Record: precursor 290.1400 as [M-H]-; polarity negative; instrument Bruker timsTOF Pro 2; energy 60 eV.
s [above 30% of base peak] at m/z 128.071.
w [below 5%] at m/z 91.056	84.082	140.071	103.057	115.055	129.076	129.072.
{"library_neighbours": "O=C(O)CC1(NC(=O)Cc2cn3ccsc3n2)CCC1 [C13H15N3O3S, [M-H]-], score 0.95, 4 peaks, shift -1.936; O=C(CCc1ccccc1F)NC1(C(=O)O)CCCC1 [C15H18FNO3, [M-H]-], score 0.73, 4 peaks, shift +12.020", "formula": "C16H21NO4", "smiles": "O=C(O)C1CCCCN1C(=O)COCCc1ccccc1"}
